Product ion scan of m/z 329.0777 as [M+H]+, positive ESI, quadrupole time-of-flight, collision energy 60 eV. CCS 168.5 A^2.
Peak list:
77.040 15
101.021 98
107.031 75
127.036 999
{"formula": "C14H14F2N2O3S", "name": "1-(2,4-difluorophenyl)-N-[(6-methoxypyridin-2-yl)methyl]methanesulfonamide", "smiles": "COc1cccc(CNS(=O)(=O)Cc2ccc(F)cc2F)n1"}
